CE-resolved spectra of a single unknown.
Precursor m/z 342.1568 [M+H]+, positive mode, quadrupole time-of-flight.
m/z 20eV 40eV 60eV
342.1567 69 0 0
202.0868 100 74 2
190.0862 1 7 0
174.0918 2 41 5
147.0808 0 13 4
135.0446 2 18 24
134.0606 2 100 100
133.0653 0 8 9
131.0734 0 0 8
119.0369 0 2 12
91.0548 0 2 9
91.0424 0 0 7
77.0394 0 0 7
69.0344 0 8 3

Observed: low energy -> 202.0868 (C12H12NO2+) base peak; high energy -> 134.0606 (C8H8NO+) base peak.
Formula	C17H19N5O3
Smiles	COc1ccc(-c2nc(CCNC(=O)C(C)n3cncn3)co2)cc1
